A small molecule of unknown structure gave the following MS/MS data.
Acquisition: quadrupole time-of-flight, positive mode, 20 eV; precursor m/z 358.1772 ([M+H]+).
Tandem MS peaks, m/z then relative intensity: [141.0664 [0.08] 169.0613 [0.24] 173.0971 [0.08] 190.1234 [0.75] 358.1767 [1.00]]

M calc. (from [M+H]+): 358.1772 - 1.0073 = 357.1699 Da
A 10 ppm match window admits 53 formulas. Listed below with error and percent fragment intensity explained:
C16H24FN3O5 -0.2 ppm, 100%
C12H23N9O2S +1.1 ppm, 100%
C17H28NO5P -1.6 ppm, 100%
C19H23N3O4 +3.0 ppm, 100%
Equal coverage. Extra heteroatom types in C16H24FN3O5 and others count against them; C19H23N3O4 stands (+3.0 ppm, RDBE 10).
Consistent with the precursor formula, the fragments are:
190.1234 C12H16NO+, loss of C7H8N2O3
173.0971 C12H13O+, loss of C7H11N3O3
169.0613 C7H9N2O3+, loss of C12H15NO
141.0664 C6H9N2O2+, loss of C13H15NO2
Identified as COc1ccc2c(c1)C1(CC1)CN(C(=O)CCCN1C(=O)CNC1=O)C2 (molecular formula C19H23N3O4).
